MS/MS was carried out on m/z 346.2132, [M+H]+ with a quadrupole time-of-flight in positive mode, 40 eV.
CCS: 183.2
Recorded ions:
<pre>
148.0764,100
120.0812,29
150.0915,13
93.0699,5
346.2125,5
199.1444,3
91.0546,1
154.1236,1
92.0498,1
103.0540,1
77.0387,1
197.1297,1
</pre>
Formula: C19H27N3O3
Groups: amide; pyridine; piperidine
Smiles: CCc1ccc(C(=O)N2CCC(C3CCC(C(N)=O)O3)CC2)c(C)n1
